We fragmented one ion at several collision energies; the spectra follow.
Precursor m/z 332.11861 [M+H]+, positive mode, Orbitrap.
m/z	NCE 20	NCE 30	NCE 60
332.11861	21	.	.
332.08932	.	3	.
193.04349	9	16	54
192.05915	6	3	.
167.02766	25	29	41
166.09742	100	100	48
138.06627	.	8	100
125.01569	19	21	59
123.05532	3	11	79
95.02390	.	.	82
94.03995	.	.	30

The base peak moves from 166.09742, C8H12N3O+, at the lowest energy to 138.06627, C6H8N3O+, at the highest.
Which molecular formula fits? C15H17N5O2S. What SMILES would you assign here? CCn1nccc1C(=O)NCCn1c(C)nc2sccc2c1=O.
